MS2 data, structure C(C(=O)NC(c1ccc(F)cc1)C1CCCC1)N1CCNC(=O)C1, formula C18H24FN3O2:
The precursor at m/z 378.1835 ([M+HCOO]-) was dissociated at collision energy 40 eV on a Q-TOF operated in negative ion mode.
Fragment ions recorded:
{"moz": [94.0658,96.0443,97.0401,109.0452,137.0412,138.0920,139.0505,139.0559,165.0590,191.1239,218.0983,234.1300,263.1084,273.1407,289.1691,332.1777],
 "y": [4.7,3.7,28.5,7.4,5.3,2.4,2.8,6.0,15.1,9.1,3.2,100.0,7.9,4.7,5.7,54.7]}
Ion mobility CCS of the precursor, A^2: 191.1
